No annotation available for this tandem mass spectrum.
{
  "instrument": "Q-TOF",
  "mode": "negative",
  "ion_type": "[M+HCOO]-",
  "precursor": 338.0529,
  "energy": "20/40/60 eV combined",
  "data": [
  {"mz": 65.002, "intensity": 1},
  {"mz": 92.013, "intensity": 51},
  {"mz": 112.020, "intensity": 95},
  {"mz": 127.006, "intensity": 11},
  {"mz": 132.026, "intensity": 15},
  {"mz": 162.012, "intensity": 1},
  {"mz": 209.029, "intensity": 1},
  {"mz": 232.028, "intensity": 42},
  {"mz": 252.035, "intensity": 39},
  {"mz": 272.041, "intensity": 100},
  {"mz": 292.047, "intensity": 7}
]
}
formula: C11H11ClF3N3O
groups: amide, aniline nitrogen, pyridine, pyrrolidine, trifluoromethyl, aryl chloride
smiles: NC(=O)C1CN(c2ccc(Cl)cn2)CC1C(F)(F)F
